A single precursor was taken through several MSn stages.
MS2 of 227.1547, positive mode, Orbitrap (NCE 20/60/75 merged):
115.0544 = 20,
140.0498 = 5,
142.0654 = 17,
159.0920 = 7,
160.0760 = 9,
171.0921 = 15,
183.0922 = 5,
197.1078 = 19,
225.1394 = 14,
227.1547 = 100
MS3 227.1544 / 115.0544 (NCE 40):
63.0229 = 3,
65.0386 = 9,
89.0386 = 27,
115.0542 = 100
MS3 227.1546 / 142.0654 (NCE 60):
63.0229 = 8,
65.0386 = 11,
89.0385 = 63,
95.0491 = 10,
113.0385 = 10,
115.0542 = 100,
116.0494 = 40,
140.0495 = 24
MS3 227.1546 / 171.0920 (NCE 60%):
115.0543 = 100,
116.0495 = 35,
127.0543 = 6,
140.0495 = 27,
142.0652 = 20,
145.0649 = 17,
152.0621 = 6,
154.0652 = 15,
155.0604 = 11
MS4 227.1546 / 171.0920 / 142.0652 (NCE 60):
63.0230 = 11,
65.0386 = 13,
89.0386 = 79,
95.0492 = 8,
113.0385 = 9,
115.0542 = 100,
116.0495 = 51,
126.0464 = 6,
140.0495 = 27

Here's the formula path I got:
C15H19N2+, minus C5H11N gives C10H8N+
C15H19N2+, minus C4H8 gives C11H11N2+, minus CH3N gives C10H8N+
Fragmented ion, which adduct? [M+H]+. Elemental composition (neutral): C15H18N2. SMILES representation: Cc1cc(N2CCCCC2)nc2ccccc12.
